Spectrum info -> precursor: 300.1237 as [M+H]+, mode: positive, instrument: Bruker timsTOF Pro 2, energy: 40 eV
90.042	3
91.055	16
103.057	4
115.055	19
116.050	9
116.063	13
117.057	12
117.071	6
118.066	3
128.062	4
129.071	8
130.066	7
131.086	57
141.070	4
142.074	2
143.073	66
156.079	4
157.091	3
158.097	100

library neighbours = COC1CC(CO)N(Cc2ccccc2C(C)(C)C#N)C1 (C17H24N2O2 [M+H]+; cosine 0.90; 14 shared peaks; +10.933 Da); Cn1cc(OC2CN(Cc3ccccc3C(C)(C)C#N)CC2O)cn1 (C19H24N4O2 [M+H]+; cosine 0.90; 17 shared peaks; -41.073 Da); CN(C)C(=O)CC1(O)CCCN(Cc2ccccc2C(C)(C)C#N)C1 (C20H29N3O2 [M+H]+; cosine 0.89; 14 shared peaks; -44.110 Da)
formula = C17H17NO4
fragments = 158.097 C11H12N+, 143.073 C10H9N+, 131.086 C10H11+
smiles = c1(CO)cc(=O)c(OCc2ccccc2C(C)(C)C#N)co1
